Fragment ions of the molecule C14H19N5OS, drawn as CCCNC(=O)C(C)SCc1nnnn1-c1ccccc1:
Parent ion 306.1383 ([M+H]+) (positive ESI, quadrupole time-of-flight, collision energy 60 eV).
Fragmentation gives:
65.039  7
72.081  34
75.027  8
77.039  98
86.097  28
92.050  33
104.050  52
106.066  6
117.057  10
118.066  5
119.061  77
131.061  100
136.022  7
145.076  8
159.055  6
163.032  9
CCS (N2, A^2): 172.8
